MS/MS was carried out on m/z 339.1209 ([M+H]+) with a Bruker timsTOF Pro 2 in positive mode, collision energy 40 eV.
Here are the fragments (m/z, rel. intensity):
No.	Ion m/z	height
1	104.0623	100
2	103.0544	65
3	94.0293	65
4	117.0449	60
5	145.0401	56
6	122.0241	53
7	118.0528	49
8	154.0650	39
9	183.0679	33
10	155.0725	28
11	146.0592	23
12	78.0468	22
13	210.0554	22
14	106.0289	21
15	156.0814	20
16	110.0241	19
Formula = C16H14N6O3
Fragments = 146.0592 C9H8NO+; 145.0401 C8H5N2O+; 122.0241 C6H4NO2+; 118.0528 C7H6N2+; 117.0449 C7H5N2+; 104.0623 C8H8+; 103.0544 C8H7+; 94.0293 C5H4NO+
Groups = amide; nitro; benzene ring; pyridine
Smiles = O=C(NCCc1cccc([N+](=O)[O-])c1)c1cncc(-n2ccnn2)c1
